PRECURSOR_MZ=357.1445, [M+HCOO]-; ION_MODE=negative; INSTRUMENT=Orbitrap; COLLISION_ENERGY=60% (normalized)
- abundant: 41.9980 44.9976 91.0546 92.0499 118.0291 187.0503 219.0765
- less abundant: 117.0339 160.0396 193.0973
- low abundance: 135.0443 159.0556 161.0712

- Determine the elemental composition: C18H20N2O3
- Structure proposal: COCCNC(=O)c1cccc(NC(=O)Cc2ccccc2)c1
